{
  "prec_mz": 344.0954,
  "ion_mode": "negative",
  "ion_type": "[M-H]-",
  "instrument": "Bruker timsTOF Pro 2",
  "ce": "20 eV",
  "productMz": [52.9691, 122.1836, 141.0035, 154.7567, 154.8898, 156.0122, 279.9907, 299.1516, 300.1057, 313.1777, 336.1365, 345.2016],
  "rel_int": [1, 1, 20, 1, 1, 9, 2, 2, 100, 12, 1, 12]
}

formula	C18H19NO4S
name	1-(benzenesulfonyl)-4-phenylpiperidine-4-carboxylic acid
smiles	O=C(O)C1(c2ccccc2)CCN(S(=O)(=O)c2ccccc2)CC1
